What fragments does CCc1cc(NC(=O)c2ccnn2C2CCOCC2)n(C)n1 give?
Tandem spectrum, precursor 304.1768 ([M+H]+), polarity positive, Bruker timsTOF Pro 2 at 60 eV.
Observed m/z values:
69.045 13
81.045 11
83.050 72
95.024 98
96.056 20
97.063 6
98.072 19
99.055 6
109.077 6
111.079 15
122.035 7
124.051 100
126.103 65
137.058 11
138.103 6
152.082 94
Collision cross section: 182.1
